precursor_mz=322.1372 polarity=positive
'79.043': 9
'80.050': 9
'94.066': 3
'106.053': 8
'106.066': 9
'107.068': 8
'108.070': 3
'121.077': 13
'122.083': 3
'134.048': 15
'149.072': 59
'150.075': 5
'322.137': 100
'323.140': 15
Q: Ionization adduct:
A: [M+H]+
Q: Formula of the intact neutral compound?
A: C16H17F2N3O2
Q: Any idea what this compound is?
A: 3-[2-(3,4-difluorophenoxy)ethyl]-1-[1-(pyridin-4-yl)ethyl]urea
Q: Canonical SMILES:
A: CC(NC(=O)NCCOc1ccc(F)c(F)c1)c1ccncc1
Q: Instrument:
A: Bruker timsTOF Pro 2
Q: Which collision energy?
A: 20/40/60 eV combined
Q: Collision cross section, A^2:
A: 166.9
